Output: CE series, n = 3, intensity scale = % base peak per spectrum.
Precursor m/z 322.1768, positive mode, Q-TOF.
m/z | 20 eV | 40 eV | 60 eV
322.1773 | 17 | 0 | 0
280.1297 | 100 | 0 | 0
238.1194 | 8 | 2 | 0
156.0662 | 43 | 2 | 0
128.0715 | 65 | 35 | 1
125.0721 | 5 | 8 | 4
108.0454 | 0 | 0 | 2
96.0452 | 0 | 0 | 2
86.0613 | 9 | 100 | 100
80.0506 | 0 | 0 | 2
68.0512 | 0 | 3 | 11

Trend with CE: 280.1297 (C13H18N3O4+) dominant early, 86.0613 (C4H8NO+) dominant late.
1. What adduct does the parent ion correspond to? [M+H]+
2. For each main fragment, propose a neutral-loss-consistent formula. 280.1297 C13H18N3O4+, 156.0662 C7H10NO3+, 128.0715 C6H10NO2+, 86.0613 C4H8NO+, 68.0512 C4H6N+
3. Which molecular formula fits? C16H23N3O4
4. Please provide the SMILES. CC(=O)N1CC(O)CC1C(=O)NCc1ccnc(OC(C)C)c1
